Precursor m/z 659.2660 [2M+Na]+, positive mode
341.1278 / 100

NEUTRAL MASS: 318.1380
FORMULA: C17H19FN2O3
PRECURSOR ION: C34H38F2N4NaO6+
INSTRUMENT: Bruker timsTOF Pro 2
COLLISION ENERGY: 40 eV
CCS: 245.2
